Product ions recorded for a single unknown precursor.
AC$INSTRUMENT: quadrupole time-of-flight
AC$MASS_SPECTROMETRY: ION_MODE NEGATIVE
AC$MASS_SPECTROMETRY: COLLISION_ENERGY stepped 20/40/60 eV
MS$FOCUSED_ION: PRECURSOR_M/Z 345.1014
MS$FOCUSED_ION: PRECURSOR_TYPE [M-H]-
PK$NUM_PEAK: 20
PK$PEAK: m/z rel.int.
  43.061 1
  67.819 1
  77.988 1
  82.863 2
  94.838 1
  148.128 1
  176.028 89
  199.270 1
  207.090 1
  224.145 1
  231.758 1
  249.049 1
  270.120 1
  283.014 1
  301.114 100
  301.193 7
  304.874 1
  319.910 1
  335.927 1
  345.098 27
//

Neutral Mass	346.1084
Precursor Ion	C18H18ClN2O3-
Fragments	301.114 C17H18ClN2O-; 176.028 C10H7ClN-
Neutral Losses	CO2 (carbon dioxide) to 301.114
Formula	C18H19ClN2O3
Rdbe	10
Groups	carboxylic acid, amide, benzene ring, pyridine, piperidine, aryl chloride
Smiles	O=C(O)CC1CCCCN1C(=O)c1cc(Cl)cc2ccc(C)nc12
